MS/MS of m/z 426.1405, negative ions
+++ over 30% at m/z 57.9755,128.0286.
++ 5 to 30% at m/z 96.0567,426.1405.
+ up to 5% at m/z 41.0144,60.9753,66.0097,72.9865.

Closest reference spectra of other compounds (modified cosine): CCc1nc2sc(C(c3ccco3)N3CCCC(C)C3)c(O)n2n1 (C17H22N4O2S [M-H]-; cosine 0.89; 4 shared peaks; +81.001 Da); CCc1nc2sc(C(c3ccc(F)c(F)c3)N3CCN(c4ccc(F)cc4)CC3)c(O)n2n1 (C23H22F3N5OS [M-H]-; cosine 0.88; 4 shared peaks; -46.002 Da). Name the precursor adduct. [M-H]-. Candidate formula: C21H22FN5O2S. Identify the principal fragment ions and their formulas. 128.0286 C4H6N3S-. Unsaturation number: 13. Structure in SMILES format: c1ccoc1C(c1sc2nc(CC)nn2c1O)N1CCN(c2ccccc2F)CC1. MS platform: Orbitrap ID-X, MSn scans merged into one pseudo-MS2. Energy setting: merged NCE 20/30/40/45/60.
